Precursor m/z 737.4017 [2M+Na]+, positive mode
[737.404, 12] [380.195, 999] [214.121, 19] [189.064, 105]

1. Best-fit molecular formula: C20H27N3O3
2. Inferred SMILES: O(C)c1cccc(CC2CCCN2C(=O)NC2CCN(C3CC3)C2=O)c1
3. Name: N-(1-cyclopropyl-2-oxopyrrolidin-3-yl)-2-[(3-methoxyphenyl)methyl]pyrrolidine-1-carboxamide
4. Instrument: Bruker timsTOF Pro 2
5. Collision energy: stepped 20/40/60 eV
6. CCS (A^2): 264.9
